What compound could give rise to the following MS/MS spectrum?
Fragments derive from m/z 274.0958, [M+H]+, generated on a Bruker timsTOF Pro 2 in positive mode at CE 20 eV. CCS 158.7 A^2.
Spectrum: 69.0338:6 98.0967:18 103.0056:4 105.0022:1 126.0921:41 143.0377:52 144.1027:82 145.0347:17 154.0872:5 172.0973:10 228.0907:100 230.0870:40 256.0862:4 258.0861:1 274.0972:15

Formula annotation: C11H16ClN3O3. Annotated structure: CCC(NC(=O)C(C)(C)n1cc(Cl)cn1)C(=O)O. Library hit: 2-[2-(4-chloro-1H-pyrazol-1-yl)-2-methylpropanamido]butanoic acid.
